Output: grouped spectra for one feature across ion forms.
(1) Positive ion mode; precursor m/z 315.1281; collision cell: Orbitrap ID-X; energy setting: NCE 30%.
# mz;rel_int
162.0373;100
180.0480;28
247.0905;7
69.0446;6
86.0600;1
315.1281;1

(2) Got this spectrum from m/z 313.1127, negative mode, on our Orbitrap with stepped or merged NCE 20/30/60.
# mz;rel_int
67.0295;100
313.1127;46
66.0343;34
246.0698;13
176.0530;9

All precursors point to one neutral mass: 314.1208 from 315.1281 as [M+H]+; 314.1200 from 313.1127 as [M-H]-.
{"formula": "C16H18N4OS", "fragments": "from the [M-H]- precursor, 246.0698 C12H12N3OS-, 176.0530 C10H10NS-, 67.0295 C3H3N2-, 66.0343 C4H4N-", "name": "EiM08-39310", "smiles": "O=C(CC(c1ccsc1)n1cccc1)NCCn1ccnc1"}
